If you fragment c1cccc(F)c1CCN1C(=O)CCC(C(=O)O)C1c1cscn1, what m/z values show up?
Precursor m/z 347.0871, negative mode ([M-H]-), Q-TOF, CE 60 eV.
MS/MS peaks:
116.0509|1.000
109.0457|0.657
111.0268|0.370
118.0661|0.270
69.9879|0.167
109.0118|0.151
147.0546|0.092
132.0340|0.060
